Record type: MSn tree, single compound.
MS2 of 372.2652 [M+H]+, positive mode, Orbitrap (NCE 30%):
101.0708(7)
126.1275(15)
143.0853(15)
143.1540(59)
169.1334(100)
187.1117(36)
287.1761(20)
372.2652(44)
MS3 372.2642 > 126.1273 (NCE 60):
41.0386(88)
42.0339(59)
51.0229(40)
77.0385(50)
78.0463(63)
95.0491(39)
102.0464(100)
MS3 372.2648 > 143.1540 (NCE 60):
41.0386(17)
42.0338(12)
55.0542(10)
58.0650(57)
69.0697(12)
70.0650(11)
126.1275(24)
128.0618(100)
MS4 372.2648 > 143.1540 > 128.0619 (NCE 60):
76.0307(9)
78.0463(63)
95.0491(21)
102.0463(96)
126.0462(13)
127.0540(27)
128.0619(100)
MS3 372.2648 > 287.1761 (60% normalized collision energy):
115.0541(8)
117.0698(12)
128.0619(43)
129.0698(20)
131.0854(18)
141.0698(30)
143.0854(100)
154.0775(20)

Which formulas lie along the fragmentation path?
C22H34N3O2+ -(C14H18N2O2)-> C8H16N+
C22H34N3O2+ -(C14H15NO2)-> C8H19N2+
C22H34N3O2+ -(C5H11N)-> C17H23N2O2+
Formula	C22H33N3O2
Smiles	CC(CN1CCCCC1)NC(=O)NC1c2ccccc2CC12CCOCC2
